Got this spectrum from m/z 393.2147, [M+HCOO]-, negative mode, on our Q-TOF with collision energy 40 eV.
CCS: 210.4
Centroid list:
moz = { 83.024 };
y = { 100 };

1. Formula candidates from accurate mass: C18H28N4O3 (+1.0 ppm), C13H29ClN8O (+3.5 ppm), C16H25FN8 (-6.1 ppm), C13H26F2N8O (-9.4 ppm); 20 CHNOPSFCl formulas within 10 ppm
2. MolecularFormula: C18H28N4O3
3. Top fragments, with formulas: 83.024 C3H3N2O-
4. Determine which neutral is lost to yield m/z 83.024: C16H26N2O4
5. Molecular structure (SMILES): Cc1nc(CNC(=O)C2CCC(NC(=O)CC3CCCC3)CC2)no1
